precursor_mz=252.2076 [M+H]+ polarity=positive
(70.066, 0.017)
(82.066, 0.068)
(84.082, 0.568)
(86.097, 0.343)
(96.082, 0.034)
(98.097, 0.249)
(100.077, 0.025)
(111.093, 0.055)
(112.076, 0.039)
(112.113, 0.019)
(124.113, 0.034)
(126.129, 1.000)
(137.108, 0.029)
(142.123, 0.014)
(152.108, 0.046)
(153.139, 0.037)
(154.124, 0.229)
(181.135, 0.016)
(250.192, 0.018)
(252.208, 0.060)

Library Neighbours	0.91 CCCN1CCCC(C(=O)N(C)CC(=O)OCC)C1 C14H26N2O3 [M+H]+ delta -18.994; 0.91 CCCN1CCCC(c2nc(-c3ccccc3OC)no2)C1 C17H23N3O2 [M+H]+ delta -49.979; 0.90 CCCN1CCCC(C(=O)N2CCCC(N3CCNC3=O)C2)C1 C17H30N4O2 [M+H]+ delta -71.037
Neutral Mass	251.1998
Formula	C14H25N3O
Rdbe	4
Groups	amide, tertiary amine, nitrile, piperidine
Smiles	CCCN1CCCC(C(=O)NC(CC)CC#N)C1
Instrument	Bruker timsTOF Pro 2
Collision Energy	40 eV
Ccs	162.3
